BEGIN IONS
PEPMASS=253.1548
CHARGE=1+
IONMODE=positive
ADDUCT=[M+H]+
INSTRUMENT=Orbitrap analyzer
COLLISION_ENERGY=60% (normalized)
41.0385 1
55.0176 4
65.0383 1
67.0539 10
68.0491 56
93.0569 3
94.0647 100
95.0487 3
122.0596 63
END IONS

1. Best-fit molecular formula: C13H20N2O3
2. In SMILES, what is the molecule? OCC1CN(Cc2cnc(C3CC3)o2)CCC1O
